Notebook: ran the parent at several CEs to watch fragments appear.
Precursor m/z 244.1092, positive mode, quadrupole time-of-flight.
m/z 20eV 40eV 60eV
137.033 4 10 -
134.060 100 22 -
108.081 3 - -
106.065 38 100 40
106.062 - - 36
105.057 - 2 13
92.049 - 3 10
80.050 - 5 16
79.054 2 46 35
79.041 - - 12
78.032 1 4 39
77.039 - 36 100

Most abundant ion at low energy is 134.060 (C8H8NO+); at high energy it is 77.039 (C6H5+).
Adduct: [M+H]+
Formula: C13H13N3O2
Smiles: C1CCC(NC(=O)c2cnccn2)c2ccoc21
Name: N-(4,5,6,7-tetrahydro-1-benzofuran-4-yl)pyrazine-2-carboxamide
